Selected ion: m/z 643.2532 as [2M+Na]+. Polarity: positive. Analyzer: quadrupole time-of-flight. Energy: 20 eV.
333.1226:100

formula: C15H19FN2O4
precursor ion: C30H38F2N4NaO8+
fragments: 333.1226 C15H19FN2NaO4+
